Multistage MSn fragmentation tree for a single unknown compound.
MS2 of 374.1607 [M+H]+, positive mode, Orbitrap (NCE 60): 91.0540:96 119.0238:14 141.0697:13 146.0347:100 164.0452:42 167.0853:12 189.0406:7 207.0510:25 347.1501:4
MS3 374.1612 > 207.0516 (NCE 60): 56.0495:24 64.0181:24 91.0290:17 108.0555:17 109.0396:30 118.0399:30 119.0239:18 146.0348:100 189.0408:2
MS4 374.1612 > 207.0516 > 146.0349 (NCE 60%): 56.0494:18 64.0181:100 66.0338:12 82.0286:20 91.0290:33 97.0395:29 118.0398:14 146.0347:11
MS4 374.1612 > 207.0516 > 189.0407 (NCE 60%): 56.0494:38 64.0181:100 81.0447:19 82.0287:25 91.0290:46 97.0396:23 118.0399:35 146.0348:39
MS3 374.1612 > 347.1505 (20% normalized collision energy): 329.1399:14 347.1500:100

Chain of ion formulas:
C21H20N5O2+ -(CHN)-> C20H19N4O2+
1. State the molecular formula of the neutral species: C21H19N5O2
2. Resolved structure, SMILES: NC(=O)c1cnn2c(C(=O)N3C4C=C(c5ccccc5)CC3CC4)ccnc12
